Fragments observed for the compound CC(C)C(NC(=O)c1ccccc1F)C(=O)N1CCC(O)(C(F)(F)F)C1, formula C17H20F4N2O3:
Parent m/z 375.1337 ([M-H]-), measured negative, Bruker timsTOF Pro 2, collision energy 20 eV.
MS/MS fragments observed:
MZ:305.131 | h:100 | ion:C16H18FN2O3-;
MZ:285.125 | h:10 | ion:C16H17N2O3-;
MZ:209.094 | h:9 | ion:C10H13N2O3-;
MZ:375.134 | h:6 | ion:C17H19F4N2O3-;
MZ:174.092 | h:3 | ion:C11H12NO-;
MZ:220.078 | h:3 | ion:C12H11FNO2-
CCS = 179.8
